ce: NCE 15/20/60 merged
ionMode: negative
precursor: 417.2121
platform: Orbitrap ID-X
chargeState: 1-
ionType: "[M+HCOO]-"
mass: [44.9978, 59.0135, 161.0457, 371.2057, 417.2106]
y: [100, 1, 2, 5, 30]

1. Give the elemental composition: C19H32O7
2. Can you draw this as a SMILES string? CC(=O)C=CC1C(C)CC(OC2OC(CO)C(O)C(O)C2O)CC1(C)C
3. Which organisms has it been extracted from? Alangium premnifolium
